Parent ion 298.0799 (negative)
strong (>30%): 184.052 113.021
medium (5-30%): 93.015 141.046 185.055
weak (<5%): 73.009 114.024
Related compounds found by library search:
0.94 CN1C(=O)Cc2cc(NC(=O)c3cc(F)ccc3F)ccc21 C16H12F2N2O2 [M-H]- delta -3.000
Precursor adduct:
[M-H]-
Best-fit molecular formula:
C16H11F2N3O
Fragment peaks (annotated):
184.052 C10H6N3O-; 141.046 C9H5N2-; 113.021 C6H3F2-; 93.015 C6H2F-
Top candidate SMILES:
O=C(Nc1cccc(-c2ncc[nH]2)c1)c1cccc(F)c1F
MS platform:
Bruker timsTOF Pro 2
CE:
40 eV
CCS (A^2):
169.1
